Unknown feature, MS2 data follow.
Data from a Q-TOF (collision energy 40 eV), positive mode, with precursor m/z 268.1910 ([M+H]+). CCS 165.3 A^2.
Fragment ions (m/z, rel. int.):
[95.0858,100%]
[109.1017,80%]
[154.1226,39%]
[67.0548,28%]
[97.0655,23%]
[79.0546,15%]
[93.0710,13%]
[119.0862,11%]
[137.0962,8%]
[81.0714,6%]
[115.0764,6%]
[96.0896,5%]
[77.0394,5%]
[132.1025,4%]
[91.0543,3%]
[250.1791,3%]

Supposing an [M+H]+ ion, M works out to 268.1910 - 1.0073 = 267.1837 Da.
Candidates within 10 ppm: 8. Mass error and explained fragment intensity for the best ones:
C15H25NO3 +1.0 ppm, 98%
C9H26N5O2P +4.9 ppm, 15%
C8H22FN7O2 +6.8 ppm, 24%
C13H22FN5 -8.2 ppm, 88%
Second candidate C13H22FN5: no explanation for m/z 97.0655. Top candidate C15H25NO3: C6H9O+.
The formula C15H25NO3 best accounts for the observed fragments, at +1.0 ppm and RDBE 4.
Main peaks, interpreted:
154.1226 C9H16NO+, loss of C6H10O2
109.1017 C8H13+, loss of C7H13NO3
97.0655 C6H9O+, loss of C9H17NO2
95.0858 C7H11+, loss of C8H15NO3
67.0548 C5H7+, loss of C10H19NO3
The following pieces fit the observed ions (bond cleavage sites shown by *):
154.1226 *NC(=O)CC1CC2CCC1C2
109.1017 *CC1CC2CCC1C2
97.0655 *CC1(*)CCOCC1
95.0858 *C1CC2CCC1C2
The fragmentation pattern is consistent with O=C(CC1CC2CCC1C2)NC1(CO)CCOCC1, formula C15H25NO3.
